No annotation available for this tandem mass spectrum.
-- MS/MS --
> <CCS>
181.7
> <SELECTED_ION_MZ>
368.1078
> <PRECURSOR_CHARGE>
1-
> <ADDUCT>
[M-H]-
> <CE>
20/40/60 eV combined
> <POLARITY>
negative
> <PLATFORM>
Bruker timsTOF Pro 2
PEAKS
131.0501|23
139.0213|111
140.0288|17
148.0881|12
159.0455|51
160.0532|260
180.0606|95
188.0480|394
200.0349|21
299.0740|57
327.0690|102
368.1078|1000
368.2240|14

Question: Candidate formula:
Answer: C19H19N3O3S
Question: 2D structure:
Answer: C=CCn1c(SCc2cc(=O)oc3c(C)c(O)ccc23)nnc1C1CC1
